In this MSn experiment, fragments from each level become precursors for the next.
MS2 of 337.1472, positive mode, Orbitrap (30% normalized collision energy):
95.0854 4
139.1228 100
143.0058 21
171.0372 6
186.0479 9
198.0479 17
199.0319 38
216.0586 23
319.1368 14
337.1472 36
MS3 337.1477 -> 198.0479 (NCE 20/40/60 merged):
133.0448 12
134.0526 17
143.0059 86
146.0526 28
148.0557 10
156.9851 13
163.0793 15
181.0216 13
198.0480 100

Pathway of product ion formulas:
C18H23ClFN2O+ -(C8H13NO)-> C10H10ClFN+
ADDUCT	[M+H]+
FORMULA	C18H22ClFN2O
SMILES	c1cc(C2OCCC2NC2CCC(C)(C#N)CC2)cc(F)c1Cl
